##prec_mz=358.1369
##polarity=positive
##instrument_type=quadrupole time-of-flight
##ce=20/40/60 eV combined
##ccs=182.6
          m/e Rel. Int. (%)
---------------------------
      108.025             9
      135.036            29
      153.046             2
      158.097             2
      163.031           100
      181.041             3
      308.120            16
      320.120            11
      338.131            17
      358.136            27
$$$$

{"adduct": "[M+H]+", "neutral_mass": "357.1289", "candidate_formulas": "C20H21FNO2P (+0.6 ppm), C19H17F2N3O2 (+2.1 ppm), C10H20F5N3O5 (-7.5 ppm), C15H13F2N9 (+9.6 ppm); 77 CHNOPSFCl formulas within 10 ppm", "formula": "C19H17F2N3O2", "fragments": "338.131 C19H17FN3O2+", "groups": "amide, alcohol, benzene ring, pyrrolidine, imidazole, aryl fluoride", "smiles": "c12cc(F)cc(C(=O)N3CC(c4ccccc4)C(F)(CO)C3)c1nc[nH]2"}
